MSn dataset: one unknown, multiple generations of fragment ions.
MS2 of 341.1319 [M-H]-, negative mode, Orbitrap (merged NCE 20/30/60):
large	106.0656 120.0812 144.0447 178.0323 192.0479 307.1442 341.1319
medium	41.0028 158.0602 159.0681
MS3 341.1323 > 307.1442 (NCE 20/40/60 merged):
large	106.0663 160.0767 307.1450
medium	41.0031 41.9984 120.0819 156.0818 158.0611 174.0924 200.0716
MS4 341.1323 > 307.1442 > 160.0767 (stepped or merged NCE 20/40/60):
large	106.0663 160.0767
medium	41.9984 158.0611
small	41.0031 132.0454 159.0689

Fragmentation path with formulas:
C19H21N2O2S- -(H2S)-> C19H19N2O2- -(C9H9NO)-> C10H10NO-
1. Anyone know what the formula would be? C19H22N2O2S
2. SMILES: c1cc(C)ccc1NC(=O)CSCC(=O)Nc1ccccc1CC
